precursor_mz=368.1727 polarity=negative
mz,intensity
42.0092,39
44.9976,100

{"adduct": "[M+HCOO]-", "formula": "C18H21N5O", "smiles": "CCn1nnnc1NCc1cccc(OCc2ccc(C)cc2)c1", "instrument": "Orbitrap ID-X", "collision_energy": "60% (normalized)"}
